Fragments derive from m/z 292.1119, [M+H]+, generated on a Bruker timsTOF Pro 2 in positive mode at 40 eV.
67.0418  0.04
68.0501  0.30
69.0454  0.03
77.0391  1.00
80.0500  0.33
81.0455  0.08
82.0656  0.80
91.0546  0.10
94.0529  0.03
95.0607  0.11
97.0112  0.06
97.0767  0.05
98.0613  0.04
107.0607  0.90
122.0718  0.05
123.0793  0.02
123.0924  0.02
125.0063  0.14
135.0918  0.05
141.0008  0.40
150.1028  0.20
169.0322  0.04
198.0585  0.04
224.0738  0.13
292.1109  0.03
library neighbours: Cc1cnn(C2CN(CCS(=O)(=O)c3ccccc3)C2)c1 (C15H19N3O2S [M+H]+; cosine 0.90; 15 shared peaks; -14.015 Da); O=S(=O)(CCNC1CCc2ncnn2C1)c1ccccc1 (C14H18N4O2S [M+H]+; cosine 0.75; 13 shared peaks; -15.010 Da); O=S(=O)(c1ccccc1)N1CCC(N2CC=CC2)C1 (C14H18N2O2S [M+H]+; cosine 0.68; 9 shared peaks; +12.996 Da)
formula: C14H17N3O2S
precursor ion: C14H18N3O2S+
fragments: 141.0008 C6H5O2S+, 107.0607 C6H7N2+, 82.0656 C5H8N+, 80.0500 C5H6N+, 77.0391 C6H5+
smiles: O=S(=O)(CCN1CC(n2cccn2)C1)c1ccccc1
